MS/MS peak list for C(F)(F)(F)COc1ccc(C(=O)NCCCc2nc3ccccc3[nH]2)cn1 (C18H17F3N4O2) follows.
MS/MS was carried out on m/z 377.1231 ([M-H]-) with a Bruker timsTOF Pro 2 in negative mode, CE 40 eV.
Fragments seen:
# m/z | intensidad | asignación
76.020 | 28 | C5H2N-
99.007 | 34 | C2H2F3O-
157.078 | 71 | C10H9N2-
163.051 | 26 | C8H7N2O2-
176.033 | 62 | C7H5F3NO-
200.083 | 26 | C11H10N3O-
219.039 | 86 | C8H6F3N2O2-
377.125 | 100 | C18H16F3N4O2-
Ion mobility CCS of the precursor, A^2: 187.9
